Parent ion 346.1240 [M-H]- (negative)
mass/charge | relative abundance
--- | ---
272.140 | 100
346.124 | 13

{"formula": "C17H21N3O3S", "smiles": "CC(=O)c1cccc(S(=O)(=O)N2CCCC(c3ccn(C)n3)C2)c1", "instrument": "Orbitrap ID-X", "collision_energy": "NCE 20"}
